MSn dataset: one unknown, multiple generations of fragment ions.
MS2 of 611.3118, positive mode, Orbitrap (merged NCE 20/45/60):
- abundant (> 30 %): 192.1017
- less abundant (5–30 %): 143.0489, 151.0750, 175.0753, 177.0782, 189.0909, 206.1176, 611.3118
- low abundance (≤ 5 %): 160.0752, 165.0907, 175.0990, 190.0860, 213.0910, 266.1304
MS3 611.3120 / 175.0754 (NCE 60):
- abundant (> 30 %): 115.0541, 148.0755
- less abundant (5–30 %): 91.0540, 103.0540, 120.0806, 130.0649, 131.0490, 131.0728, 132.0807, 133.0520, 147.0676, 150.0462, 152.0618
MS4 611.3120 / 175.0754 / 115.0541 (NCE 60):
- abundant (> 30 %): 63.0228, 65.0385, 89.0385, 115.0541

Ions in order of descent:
C37H43N2O6+, minus C26H32N2O4 gives C11H11O2+, minus C2H4O2 gives C9H7+
adduct	[M+H]+
formula	C37H42N2O6
class	Isoquinolines and derivatives / Benzylisoquinolines
smiles	COc1cc2c(cc1O)C(Cc1ccc(O)c(Oc3ccc(CC4c5cc(OC)c(OC)cc5CCN4C)cc3)c1)N(C)CC2
name	Daurisoline
